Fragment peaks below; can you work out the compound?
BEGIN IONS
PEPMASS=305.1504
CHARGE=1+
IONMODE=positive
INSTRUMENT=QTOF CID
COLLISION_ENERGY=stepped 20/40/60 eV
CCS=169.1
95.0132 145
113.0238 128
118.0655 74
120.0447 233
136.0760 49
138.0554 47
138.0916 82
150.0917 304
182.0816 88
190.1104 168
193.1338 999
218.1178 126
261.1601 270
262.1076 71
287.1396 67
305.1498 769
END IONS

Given [M+H]+, one obtains M = 305.1504 - 1.0073 = 304.1431 Da.
29 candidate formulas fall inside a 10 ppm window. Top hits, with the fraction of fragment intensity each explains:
C16H20N2O4 +2.7 ppm, 100%
C10H21N6O3P +6.1 ppm, 100%
C9H17FN8O3 +7.8 ppm, 86%
Result: C16H20N2O4 (+2.7 ppm, RDBE 8). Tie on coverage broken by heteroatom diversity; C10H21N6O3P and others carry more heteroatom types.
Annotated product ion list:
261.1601 C15H21N2O2+, loss of carbon dioxide (CO2)
193.1338 C11H17N2O+, loss of C5H4O3
190.1104 C11H14N2O+, loss of C5H7O3
150.0917 C9H12NO+, loss of C7H9NO3
120.0447 C7H6NO+, loss of C9H15NO3
113.0238 C5H5O3+, loss of C11H16N2O
95.0132 C5H3O2+, loss of C11H18N2O2
Which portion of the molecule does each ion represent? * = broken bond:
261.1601 *C1(C(=O)N2CCN(c3ccccc3OC)CC2)CC1
193.1338 *N1CCN(c2ccccc2OC)CC1
190.1104 *N1CCN(c2ccccc2OC)CC1
120.0447 *N(*)c1ccccc1OC
The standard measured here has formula C16H20N2O4 and structure COc1ccccc1N1CCN(C(=O)C2(C(=O)O)CC2)CC1.
